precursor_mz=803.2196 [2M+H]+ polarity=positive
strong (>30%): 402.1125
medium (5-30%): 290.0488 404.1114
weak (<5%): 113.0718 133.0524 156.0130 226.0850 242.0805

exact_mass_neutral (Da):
401.1045
Which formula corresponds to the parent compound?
C19H19N3O5S
Q: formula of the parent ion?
C38H39N6O10S2+
Note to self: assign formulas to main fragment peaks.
290.0488 C14H12NO4S+
What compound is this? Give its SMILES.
Cc1noc(NS(=O)(=O)c2ccc(NC(=O)COc3ccccc3)cc2)c1C
Instrument:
Bruker timsTOF Pro 2
Energy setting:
20/40/60 eV combined
Collision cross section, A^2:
270.4
